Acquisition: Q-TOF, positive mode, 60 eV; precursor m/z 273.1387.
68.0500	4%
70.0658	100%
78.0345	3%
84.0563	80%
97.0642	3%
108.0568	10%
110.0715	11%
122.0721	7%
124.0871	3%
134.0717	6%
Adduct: [M+H]+
Formula: C11H20N4O2S
Fragments: 122.0721 C6H8N3+; 110.0715 C5H8N3+; 108.0568 C5H6N3+; 84.0563 C3H6N3+; 70.0658 C4H8N+
Groups: sulfonamide; pyrrolidine
Smiles: CC(C)CS(=O)(=O)N1CCCC1c1nncn1C
